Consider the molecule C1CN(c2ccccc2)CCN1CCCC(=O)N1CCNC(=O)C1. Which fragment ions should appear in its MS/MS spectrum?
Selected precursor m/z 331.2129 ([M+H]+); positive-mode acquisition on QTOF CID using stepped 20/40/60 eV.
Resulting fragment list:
<peaks>
<ion Mz="99.056" RelativeIntensity="34.2"/>
<ion Mz="112.076" RelativeIntensity="12.6"/>
<ion Mz="141.103" RelativeIntensity="6.4"/>
<ion Mz="169.098" RelativeIntensity="100.0"/>
<ion Mz="231.150" RelativeIntensity="3.1"/>
<ion Mz="331.214" RelativeIntensity="53.5"/>
</peaks>
Ion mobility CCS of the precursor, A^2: 188.3
